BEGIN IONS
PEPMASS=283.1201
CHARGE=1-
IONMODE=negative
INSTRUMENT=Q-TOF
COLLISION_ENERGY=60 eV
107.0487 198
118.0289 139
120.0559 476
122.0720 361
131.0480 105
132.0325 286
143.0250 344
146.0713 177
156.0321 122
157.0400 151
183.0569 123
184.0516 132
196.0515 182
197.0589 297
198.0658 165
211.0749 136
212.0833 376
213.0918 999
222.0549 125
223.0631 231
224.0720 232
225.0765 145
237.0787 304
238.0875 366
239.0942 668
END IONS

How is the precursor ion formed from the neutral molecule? [M-H]-. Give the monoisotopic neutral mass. 284.1273. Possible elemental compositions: C15H16N4O2 (+0.2 ppm), C10H19F3N4S (-3.1 ppm), C12H17FN4O3 (-3.8 ppm), C13H21N2O3P (-5.6 ppm), C8H21FN6S2 (+7.3 ppm); 27 CHNOPSFCl formulas within 10 ppm. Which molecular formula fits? C15H16N4O2. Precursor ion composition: C15H15N4O2-. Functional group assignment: lactam, aniline nitrogen, benzene ring, pyrimidine. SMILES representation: CCc1cc(Nc2ccc3c(c2)NC(=O)C(C)O3)ncn1. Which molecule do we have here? 6-[(6-ethylpyrimidin-4-yl)amino]-2-methyl-3,4-dihydro-2H-1,4-benzoxazin-3-one.
